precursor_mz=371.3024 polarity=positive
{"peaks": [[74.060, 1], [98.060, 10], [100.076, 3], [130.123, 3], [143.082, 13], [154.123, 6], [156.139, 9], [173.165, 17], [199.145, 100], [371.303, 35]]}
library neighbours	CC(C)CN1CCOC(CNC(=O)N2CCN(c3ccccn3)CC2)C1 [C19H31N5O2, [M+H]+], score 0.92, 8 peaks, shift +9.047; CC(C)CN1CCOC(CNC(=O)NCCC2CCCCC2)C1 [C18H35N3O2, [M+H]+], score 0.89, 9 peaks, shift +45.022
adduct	[M+H]+
neutral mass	370.2944
formula	C19H38N4O3
precursor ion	C19H39N4O3+
diagnostic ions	100.076 = methylene-morpholinium
groups	tertiary amine, urea, morpholine
smiles	C1CN(CC(C)C)CC(CNC(=O)NCC2CN(CC(C)C)CCO2)O1
instrument	Bruker timsTOF Pro 2
collision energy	stepped 20/40/60 eV
ccs	198.5
